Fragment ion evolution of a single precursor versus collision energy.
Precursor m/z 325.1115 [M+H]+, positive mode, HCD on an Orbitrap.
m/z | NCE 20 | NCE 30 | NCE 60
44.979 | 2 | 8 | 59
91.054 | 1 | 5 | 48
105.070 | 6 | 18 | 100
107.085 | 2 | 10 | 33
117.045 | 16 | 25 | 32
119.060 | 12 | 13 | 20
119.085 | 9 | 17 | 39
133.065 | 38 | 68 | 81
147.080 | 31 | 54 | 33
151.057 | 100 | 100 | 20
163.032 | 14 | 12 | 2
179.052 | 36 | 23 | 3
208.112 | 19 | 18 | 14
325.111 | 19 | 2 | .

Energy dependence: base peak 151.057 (C9H11S+) at low CE -> 105.070 (C8H9+) at high CE.
1. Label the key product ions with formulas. 179.052 C10H11OS+; 151.057 C9H11S+; 147.080 C10H11O+; 133.065 C9H9O+; 119.085 C9H11+; 107.085 C8H11+; 105.070 C8H9+; 91.054 C7H7+
2. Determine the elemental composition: C17H16N4OS
3. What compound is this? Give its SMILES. Cc1ccc(C)c(C(=O)CSc2nnnn2-c2ccccc2)c1
4. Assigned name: 1-(2,5-dimethylphenyl)-2-[(1-phenyl-1H-tetraazol-5-yl)sulfanyl]ethanone
